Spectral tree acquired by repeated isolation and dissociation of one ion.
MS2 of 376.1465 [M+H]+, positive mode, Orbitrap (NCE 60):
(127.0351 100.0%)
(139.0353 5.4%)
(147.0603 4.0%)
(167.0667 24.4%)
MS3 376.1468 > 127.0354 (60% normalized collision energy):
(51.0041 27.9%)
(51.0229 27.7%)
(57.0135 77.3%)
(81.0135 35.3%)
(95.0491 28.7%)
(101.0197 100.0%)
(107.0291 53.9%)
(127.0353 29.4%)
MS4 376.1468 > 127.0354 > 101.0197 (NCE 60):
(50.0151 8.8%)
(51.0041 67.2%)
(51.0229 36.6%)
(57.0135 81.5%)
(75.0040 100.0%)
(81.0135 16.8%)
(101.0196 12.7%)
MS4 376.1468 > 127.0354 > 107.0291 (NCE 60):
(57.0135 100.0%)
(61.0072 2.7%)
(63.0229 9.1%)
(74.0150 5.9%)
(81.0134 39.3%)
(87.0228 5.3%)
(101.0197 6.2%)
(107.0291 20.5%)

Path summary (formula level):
C19H20F2N3O3+ -(C12H15N3O3)-> C7H5F2+ -(C2H2)-> C5H3F2+
C19H20F2N3O3+ -(C12H15N3O3)-> C7H5F2+ -(FH)-> C7H4F+
FORMULA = C19H19F2N3O3
SMILES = O=C(NCc1nc2c(c(=O)[nH]1)COCC2)C1(c2c(F)cccc2F)CCC1
